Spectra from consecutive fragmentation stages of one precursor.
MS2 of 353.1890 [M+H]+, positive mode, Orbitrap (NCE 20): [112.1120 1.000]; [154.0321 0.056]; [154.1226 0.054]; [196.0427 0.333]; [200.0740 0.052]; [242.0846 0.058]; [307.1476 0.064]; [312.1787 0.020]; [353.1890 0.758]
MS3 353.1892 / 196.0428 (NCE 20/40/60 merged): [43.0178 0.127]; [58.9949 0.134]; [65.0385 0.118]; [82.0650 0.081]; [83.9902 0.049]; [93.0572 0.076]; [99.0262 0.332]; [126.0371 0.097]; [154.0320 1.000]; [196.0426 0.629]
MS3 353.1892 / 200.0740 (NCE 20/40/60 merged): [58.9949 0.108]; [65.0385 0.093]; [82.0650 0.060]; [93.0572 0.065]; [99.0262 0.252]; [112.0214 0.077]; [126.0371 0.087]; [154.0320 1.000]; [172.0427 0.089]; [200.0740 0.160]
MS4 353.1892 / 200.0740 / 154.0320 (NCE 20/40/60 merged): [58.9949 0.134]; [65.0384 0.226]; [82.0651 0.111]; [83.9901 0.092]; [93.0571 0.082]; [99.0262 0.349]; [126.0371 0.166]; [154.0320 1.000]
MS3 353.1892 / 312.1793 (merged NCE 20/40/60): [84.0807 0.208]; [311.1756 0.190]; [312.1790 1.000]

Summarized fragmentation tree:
C18H29N2O3S+, minus C9H19NO gives C9H10NO2S+
C18H29N2O3S+, minus C9H15NO gives C9H14NO2S+, minus C2H6O gives C7H8NOS+
State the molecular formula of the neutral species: C18H28N2O3S. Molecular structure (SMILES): CCOC(=O)c1cc(CC)sc1NC(=O)CCNC1CCCCC1.
